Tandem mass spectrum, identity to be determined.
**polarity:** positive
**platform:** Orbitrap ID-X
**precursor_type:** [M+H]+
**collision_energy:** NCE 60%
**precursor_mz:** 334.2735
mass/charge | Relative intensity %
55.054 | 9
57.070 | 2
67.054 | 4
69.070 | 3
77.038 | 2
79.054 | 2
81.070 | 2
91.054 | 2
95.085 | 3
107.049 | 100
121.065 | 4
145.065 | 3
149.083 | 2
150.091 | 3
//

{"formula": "C21H35NO2", "groups": "phenol, alcohol, secondary amine, benzene ring", "smiles": "CCC(C)CC(C)C=CCCC(O)C(Cc1ccc(O)cc1)NC", "name": "4-[(E)-3-Hydroxy-8,10-dimethyl-2-(methylamino)dodec-6-enyl]phenol"}
